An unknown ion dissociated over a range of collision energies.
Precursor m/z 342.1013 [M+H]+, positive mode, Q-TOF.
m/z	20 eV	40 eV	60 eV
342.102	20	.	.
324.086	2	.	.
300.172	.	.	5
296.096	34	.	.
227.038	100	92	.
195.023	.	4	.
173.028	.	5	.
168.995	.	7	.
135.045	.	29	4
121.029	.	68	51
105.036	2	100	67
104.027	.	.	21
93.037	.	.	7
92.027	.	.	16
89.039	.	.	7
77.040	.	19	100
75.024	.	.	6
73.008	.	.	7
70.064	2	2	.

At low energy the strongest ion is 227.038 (C10H11O4S+), but at high energy 77.040 (C6H5+) outgrows it.
Product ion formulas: 296.096 C14H18NO4S+, 227.038 C10H11O4S+, 77.040 C6H5+
From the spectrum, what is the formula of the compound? C15H19NO6S
Annotated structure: COCCS(=O)(=O)c1ccc(C(=O)N2CCCC2C(=O)O)cc1
Compound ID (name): 1-[4-(2-methoxyethanesulfonyl)benzoyl]pyrrolidine-2-carboxylic acid
